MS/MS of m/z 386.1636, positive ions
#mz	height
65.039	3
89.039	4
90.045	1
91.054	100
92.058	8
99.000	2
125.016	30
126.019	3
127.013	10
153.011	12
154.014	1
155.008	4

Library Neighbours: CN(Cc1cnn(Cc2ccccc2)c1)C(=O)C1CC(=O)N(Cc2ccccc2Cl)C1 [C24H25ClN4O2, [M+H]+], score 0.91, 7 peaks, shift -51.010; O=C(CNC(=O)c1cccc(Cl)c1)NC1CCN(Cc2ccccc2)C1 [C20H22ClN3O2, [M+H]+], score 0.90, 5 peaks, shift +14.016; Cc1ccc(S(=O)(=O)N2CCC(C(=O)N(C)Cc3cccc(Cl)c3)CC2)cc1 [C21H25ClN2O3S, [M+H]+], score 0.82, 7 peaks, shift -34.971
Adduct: [M+H]+
Neutral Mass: 385.1557
Candidate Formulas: C21H24ClN3O2 (+1.6 ppm), C19H20F5N3 (-3.7 ppm), C17H20ClN9 (+8.6 ppm); 83 CHNOPSFCl formulas within 10 ppm
Formula: C21H24ClN3O2
Precursor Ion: C21H25ClN3O2+
Rdbe: 11
Groups: amide; urea; benzene ring; piperazine; aryl chloride
Smiles: Cc1ccc(Cl)cc1C(=O)N1CCN(C(=O)N(C)Cc2ccccc2)CC1
Instrument: Bruker timsTOF Pro 2
Collision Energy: 60 eV
Ccs: 186.9
